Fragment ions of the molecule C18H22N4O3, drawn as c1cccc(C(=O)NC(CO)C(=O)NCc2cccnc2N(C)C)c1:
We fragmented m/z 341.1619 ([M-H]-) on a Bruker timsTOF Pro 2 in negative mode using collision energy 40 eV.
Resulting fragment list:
(77.0391 : 16) = C6H5-
(116.0504 : 37) = C8H6N-
(120.0453 : 76) = C7H6NO-
(134.0610 : 100) = C8H8NO-
(160.0406 : 77) = C9H6NO2-
(205.1092 : 19) = C10H13N4O-
(233.1043 : 47) = C11H13N4O2-
(311.1516 : 93) = C17H19N4O2-
CCS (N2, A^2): 187.3
